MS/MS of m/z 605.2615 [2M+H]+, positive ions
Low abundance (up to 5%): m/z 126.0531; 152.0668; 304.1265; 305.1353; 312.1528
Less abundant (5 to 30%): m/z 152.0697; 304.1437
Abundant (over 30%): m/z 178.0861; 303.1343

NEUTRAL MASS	302.1267
FORMULA	C16H18N2O4
FRAGMENTS	303.1343 C16H19N2O4+; 178.0861 C10H12NO2+; 152.0697 C8H10NO2+
SMILES	c1(C)ccc(C(=O)NC(C)c2ccc(OCC(N)=O)cc2)o1
INSTRUMENT	Bruker timsTOF Pro 2
COLLISION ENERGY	20 eV
CCS	242.8
